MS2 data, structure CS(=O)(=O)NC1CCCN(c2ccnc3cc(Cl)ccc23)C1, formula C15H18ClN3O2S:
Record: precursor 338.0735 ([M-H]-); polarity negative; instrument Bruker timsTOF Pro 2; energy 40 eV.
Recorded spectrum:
63.9626:12%[O2S-] 93.9966:100%[CH4NO2S-] 177.0216:42%[C9H6ClN2-] 338.0697:2%
